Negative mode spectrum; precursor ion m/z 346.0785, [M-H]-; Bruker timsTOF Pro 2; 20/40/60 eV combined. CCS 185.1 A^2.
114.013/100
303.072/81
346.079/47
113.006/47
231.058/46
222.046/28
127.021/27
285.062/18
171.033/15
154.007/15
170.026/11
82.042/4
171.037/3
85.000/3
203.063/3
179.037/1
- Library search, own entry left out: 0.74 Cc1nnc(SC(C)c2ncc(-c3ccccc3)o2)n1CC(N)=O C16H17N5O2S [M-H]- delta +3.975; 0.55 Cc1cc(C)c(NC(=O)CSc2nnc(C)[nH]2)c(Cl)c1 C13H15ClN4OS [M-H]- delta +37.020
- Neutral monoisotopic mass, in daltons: 347.0852
- Formula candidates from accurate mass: C15H14FN5O2S (+1.6 ppm), C14H18FNO6S (+5.4 ppm), C10H21NO10S (-8.2 ppm), C13H13F4N5S (+8.6 ppm); 85 CHNOPSFCl formulas within 10 ppm
- Elemental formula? C15H14FN5O2S
- What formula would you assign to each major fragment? 303.072 C14H12FN4OS-; 285.062 C14H10FN4S-; 222.046 C8H8N5OS-; 154.007 C5H4N3OS-; 114.013 C3H4N3S-
- What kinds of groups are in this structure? amide, thioether, benzene ring, aryl fluoride
- Canonical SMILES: Cc1nnc(SCc2ncc(-c3cccc(F)c3)o2)n1CC(N)=O
- Identify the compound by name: 2-[3-({[5-(3-fluorophenyl)-1,3-oxazol-2-yl]methyl}sulfanyl)-5-methyl-4H-1,2,4-triazol-4-yl]acetamide
